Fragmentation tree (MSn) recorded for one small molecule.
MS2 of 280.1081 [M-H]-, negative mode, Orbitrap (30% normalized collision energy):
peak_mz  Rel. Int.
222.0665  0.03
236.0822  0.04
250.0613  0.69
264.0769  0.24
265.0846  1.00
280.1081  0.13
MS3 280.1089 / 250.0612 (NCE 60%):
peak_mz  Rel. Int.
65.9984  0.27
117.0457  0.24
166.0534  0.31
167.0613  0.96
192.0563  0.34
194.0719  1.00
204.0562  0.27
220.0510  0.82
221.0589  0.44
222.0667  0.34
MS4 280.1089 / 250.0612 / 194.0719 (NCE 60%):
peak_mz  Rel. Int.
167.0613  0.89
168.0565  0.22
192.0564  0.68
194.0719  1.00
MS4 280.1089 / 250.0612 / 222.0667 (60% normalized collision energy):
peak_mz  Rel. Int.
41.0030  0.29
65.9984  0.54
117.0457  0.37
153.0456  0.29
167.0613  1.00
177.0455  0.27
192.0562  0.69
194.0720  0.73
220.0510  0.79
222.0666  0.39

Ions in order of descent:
C16H14N3O2-, minus C2H6 gives C14H8N3O2-, minus C2O2 gives C12H8N3-
C16H14N3O2-, minus C2H6 gives C14H8N3O2-, minus CO gives C13H8N3O-
1. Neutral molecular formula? C16H15N3O2
2. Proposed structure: COc1cc2ncnc(Nc3ccccc3)c2cc1OC
